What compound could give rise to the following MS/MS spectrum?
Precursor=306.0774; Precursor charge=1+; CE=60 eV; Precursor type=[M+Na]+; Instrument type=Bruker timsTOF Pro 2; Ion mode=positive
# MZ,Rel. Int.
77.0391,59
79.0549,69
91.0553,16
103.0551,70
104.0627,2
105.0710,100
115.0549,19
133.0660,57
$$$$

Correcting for [M+Na]+, the parent compound comes out at 306.0774 - 22.9892 = 283.0882 Da.
Formula: C13H17NO4S, +1.2 ppm, RDBE 6 (one of 28 candidates at 10 ppm).
Given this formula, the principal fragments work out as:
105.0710 C8H9+, loss of C5H8NNaO4S
103.0551 C8H7+, loss of C5H10NNaO4S
91.0553 C7H7+, loss of C6H10NNaO4S; benzyl/tropylium
79.0549 C6H7+, loss of C7H10NNaO4S
77.0391 C6H5+, loss of C7H12NNaO4S; phenyl
Fragment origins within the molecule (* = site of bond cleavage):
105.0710 *c1cccc(CC)c1
103.0551 *c1cccc(CC)c1
91.0553 *Cc1cccc(*)c1
79.0549 *c1cccc(*)c1
Identified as 1-(3-ethylbenzenesulfonyl)pyrrolidine-3-carboxylic acid (C13H17NO4S); SMILES: C(C)c1cccc(S(=O)(=O)N2CCC(C(=O)O)C2)c1
